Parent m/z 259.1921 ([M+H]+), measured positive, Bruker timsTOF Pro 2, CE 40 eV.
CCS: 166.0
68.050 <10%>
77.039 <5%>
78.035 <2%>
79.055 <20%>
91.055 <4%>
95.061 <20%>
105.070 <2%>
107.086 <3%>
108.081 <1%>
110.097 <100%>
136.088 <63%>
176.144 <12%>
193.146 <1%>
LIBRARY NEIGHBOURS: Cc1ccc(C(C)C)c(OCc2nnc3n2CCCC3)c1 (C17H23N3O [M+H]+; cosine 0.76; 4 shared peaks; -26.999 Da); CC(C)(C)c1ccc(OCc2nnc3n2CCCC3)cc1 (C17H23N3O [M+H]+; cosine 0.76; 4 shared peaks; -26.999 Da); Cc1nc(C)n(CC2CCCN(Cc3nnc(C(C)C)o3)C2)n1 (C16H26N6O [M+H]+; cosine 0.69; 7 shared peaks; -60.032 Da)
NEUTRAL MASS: 258.1844
CANDIDATE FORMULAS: C15H22N4 (+1.5 ppm), C12H23FN4O (-3.0 ppm), C14H27ClN2 (-5.6 ppm); 4 CHNOPSFCl formulas within 10 ppm
FORMULA: C15H22N4
SMILES: C12C=CC(C1)C(CNC1CCCn3c(C)nnc31)C2
